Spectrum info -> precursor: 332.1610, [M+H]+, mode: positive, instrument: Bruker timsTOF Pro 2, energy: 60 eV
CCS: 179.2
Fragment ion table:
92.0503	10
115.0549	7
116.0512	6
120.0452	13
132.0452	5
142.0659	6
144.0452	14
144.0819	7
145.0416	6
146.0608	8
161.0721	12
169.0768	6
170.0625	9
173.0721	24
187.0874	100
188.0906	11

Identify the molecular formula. C17H21N3O4
Present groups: carboxylic acid; amide; benzene ring; pyrimidine
Give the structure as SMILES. CC(CCC(=O)O)NC(=O)CCCc1nc2ccccc2c(=O)[nH]1
Compound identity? 4-[4-(4-oxo-3,4-dihydroquinazolin-2-yl)butanamido]pentanoic acid
